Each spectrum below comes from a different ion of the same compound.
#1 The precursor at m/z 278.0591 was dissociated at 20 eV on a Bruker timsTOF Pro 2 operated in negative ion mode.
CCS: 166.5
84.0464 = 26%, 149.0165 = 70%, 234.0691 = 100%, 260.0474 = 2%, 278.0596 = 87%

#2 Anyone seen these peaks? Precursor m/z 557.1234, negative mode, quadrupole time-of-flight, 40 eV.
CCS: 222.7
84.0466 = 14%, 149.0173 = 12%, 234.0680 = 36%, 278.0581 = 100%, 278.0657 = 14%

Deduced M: 279.0664 from 278.0591 as [M-H]-, 279.0653 from 557.1234 as [2M-H]-.
Formula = C14H14ClNO3
Fragments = from the [M-H]- precursor, 234.0691 C13H13ClNO-, 149.0165 C9H6Cl-, 84.0464 C4H6NO-
Smiles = O=C(O)C1CC1C(=O)NC1CCc2c(Cl)cccc21
Name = 2-[(4-chloro-2,3-dihydro-1H-inden-1-yl)carbamoyl]cyclopropane-1-carboxylic acid
